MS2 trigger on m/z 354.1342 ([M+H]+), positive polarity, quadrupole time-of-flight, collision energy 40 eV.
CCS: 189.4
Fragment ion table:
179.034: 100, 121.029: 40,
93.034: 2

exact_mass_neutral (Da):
353.1263
Possible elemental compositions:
C13H24F5NS2 (-0.3 ppm), C20H19NO5 (+1.7 ppm), C9H22ClF2N5O5 (-2.3 ppm), C10H17F2N7O5 (+2.8 ppm), C12H22Cl2FN7 (-8.1 ppm); 75 CHNOPSFCl formulas within 10 ppm
Formula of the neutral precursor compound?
C20H19NO5
Label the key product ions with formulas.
179.034 C9H7O4+; 121.029 C7H5O2+
What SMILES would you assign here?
c1cccc2c1C1(CCN(C(=O)c3ccc(OCC(=O)O)cc3)C1)OC2
